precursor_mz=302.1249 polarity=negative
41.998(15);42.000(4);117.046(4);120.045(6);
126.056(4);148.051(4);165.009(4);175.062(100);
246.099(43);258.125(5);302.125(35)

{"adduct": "[M-H]-", "neutral_mass": "303.1331", "formula": "C14H17N5O3", "fragments": "246.099 C11H12N5O2-, 175.062 C8H7N4O-, 126.056 C6H8NO2-, 120.045 C7H6NO-, 41.998 CNO-", "diagnostic_ions": "41.998 = cyanate", "smiles": "CCC(=O)NC(C)C(=O)Nc1cccc(-c2n[nH]c(=O)[nH]2)c1", "name": "N-[3-(5-oxo-4,5-dihydro-1H-1,2,4-triazol-3-yl)phenyl]-2-propanamidopropanamide", "instrument": "Orbitrap ID-X", "collision_energy": "merged NCE 20/30/60"}
